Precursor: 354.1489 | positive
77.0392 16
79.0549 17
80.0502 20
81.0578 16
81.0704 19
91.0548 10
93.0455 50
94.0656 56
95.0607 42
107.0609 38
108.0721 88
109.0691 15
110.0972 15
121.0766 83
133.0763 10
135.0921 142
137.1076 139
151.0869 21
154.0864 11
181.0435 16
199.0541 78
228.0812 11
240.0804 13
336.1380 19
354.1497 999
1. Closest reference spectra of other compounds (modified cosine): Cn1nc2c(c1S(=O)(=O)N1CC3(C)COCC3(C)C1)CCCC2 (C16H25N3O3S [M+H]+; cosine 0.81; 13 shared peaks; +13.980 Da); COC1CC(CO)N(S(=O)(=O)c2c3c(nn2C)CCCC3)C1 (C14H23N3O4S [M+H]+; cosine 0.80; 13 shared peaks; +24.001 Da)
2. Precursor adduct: [M+H]+
3. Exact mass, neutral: 353.1409
4. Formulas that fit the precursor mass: C9H20F5N7S (-1.4 ppm), C16H23N3O4S (+2.0 ppm), C10H24N7O3PS (+4.9 ppm), C16H20FN3O5 (+8.3 ppm), C13H24F5NO2S (-9.0 ppm); 64 CHNOPSFCl formulas within 10 ppm
5. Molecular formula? C16H23N3O4S
6. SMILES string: Cn1nc2c(c1S(=O)(=O)N1CC(C(=O)O)C(C3CC3)C1)CCCC2
7. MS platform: Bruker timsTOF Pro 2
8. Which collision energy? 20/40/60 eV combined
9. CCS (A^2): 178.7
